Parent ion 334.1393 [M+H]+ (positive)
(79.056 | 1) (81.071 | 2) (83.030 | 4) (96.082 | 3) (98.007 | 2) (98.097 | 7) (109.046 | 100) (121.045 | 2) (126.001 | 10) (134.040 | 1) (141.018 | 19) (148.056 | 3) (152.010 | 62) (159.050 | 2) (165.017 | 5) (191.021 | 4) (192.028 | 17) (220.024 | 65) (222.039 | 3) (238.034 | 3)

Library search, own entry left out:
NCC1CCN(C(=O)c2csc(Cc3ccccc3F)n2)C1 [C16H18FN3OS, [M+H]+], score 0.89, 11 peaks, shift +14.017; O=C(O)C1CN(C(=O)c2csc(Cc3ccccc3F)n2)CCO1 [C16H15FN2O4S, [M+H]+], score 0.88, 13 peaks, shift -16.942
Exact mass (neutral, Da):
333.1311
Which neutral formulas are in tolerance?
C12H23F3NO4P (+1.0 ppm), C17H20FN3OS (+2.7 ppm), C12H26F2NO3PS (-5.7 ppm), C15H24ClNO5 (-6.8 ppm), C16H19F4NO2 (-9.5 ppm); 54 CHNOPSFCl formulas within 10 ppm
Which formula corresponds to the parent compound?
C17H20FN3OS
Which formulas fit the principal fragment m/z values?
220.024 C11H7FNOS+, 192.028 C10H7FNS+, 126.001 C5H4NOS+, 109.046 C7H6F+, 98.097 C6H12N+
Can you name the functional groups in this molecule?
amide, secondary amine, benzene ring, piperidine, thiazole, aryl fluoride
In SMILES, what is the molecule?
N1CCCC(CNC(=O)c2csc(Cc3ccc(F)cc3)n2)C1
Instrument:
Bruker timsTOF Pro 2
Collision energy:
60 eV
Collision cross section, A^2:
187.0
